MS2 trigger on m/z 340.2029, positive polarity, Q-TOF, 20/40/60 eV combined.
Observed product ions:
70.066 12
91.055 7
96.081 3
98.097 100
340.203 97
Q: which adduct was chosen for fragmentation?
[M+H]+
Formula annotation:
C20H25N3O2
Please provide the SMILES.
c1ccccc1COc1cc(C(=O)N(C)C2CCN(C)CC2)ccn1
